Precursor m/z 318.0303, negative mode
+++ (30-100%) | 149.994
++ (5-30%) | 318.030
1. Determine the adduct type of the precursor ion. [M-H]-
2. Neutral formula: C10H11F2N5OS2
3. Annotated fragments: 149.994 C3H2F2N3S-
4. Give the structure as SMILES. Cc1csc(C(C)NC(=O)Nc2nnc(C(F)F)s2)n1
5. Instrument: Bruker timsTOF Pro 2
6. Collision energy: 20 eV
7. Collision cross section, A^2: 252.3
